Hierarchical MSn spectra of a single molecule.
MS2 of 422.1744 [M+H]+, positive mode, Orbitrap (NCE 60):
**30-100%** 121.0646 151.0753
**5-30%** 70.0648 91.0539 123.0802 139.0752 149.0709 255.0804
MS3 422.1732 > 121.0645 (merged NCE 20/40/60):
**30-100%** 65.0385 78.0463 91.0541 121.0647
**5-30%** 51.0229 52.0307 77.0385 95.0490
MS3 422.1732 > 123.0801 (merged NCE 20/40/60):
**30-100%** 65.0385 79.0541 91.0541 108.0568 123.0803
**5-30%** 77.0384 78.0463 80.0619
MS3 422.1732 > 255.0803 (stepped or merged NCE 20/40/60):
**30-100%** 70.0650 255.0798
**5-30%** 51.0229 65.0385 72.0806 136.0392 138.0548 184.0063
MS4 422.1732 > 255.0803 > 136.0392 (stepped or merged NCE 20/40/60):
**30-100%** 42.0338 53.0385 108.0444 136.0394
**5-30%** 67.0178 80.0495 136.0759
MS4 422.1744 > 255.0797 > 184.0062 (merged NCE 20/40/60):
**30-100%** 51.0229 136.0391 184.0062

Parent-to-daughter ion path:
C20H28N3O5S+ -(C12H19N3O4S)-> C8H9O+
C20H28N3O5S+ -(C12H17N3O4S)-> C8H11O+
C20H28N3O5S+ -(C9H13NO2)-> C11H15N2O3S+ -(C4H9N)-> C7H6NO3S+
1. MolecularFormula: C20H27N3O5S
2. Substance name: N-[(2,5-DIMETHOXYPHENYL)METHYL]-3,5-DIMETHYL-4-(PYRROLIDINE-1-SULFONYL)-1H-PYRROLE-2-CARBOXAMIDE
3. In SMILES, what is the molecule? COc1ccc(OC)c(CNC(=O)c2[nH]c(C)c(S(=O)(=O)N3CCCC3)c2C)c1
